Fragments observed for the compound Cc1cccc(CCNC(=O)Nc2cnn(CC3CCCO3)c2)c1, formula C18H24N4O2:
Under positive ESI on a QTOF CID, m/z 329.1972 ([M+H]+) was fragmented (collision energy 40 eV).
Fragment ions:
HIGH (above 30% of base peak):
119.0859	194.0926
MID (5-30%):
67.0548	85.0653	91.0547	110.0352	117.0702	122.0351
LOW (below 5%):
84.0562	96.0560	168.1137	176.0819
CCS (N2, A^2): 184.0
